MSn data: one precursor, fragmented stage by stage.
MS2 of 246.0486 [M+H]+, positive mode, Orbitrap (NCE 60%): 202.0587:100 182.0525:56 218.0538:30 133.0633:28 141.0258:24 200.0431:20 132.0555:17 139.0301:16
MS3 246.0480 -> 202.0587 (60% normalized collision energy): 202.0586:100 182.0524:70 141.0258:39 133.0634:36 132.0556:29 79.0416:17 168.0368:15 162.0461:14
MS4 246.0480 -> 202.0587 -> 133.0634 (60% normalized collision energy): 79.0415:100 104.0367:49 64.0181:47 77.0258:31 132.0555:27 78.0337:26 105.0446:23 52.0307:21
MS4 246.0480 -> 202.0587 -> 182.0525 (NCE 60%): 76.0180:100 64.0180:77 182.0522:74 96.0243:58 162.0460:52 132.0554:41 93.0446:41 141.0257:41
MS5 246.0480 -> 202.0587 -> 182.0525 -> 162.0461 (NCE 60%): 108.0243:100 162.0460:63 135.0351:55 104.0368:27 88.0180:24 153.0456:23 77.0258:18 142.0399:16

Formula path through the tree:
C9H7F3N3O2+ -(CO2)-> C8H7F3N3+ -(CF3)-> C7H7N3+
C9H7F3N3O2+ -(CO2)-> C8H7F3N3+ -(FH)-> C8H6F2N3+ -(FH)-> C8H5FN3+
formula: C9H6F3N3O2
smiles: Cn1c(C(F)(F)F)nc2cncc(C(=O)O)c21
